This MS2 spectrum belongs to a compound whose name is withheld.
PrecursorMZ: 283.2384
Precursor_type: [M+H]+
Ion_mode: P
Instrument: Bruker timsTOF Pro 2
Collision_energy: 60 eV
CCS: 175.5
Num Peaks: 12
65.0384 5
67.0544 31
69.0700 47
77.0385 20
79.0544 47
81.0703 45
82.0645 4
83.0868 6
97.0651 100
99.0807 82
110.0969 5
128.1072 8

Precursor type [M+H]+; M(neutral) = 283.2384 - 1.0073 = 282.2311 Da.
2 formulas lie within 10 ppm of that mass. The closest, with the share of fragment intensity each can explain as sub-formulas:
C16H30N2O2 +1.4 ppm, 95%
C9H27FN8O +6.9 ppm, 0%
Given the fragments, C16H30N2O2 is the most plausible formula (+1.4 ppm; RDBE 3).
Subformula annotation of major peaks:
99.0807 C6H11O+, loss of C10H20N2O
97.0651 C6H9O+, loss of C10H22N2O
81.0703 C6H9+, loss of C10H22N2O2
79.0544 C6H7+, loss of C10H24N2O2
69.0700 C5H9+, loss of C11H22N2O2
Spectrum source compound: C(N)(=O)CN(CCC1CCCCC1)CC1CCOCC1, C16H30N2O2.
Similar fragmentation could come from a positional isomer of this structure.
